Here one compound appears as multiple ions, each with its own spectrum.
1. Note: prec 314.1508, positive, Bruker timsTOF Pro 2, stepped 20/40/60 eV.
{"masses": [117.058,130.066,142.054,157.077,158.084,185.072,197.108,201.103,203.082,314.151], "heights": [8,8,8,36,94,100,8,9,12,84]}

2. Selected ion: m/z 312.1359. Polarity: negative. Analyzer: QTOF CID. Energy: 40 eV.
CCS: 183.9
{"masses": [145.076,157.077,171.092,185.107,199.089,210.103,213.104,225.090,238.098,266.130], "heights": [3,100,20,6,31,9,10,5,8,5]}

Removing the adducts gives 313.1435 from 314.1508 as [M+H]+, 313.1432 from 312.1359 as [M-H]-.
Formula: C17H19N3O3
Fragments: from the [M-H]- precursor, 266.130 C16H16N3O-; 238.098 C14H12N3O-; 213.104 C13H13N2O-; 210.103 C13H12N3-; 157.077 C10H9N2-
Smiles: Cc1nc2ccc(C(=O)N(C3CC3)C(C)C(=O)O)cc2nc1C
Name: 2-[N-cyclopropyl-1-(2,3-dimethylquinoxalin-6-yl)formamido]propanoic acid
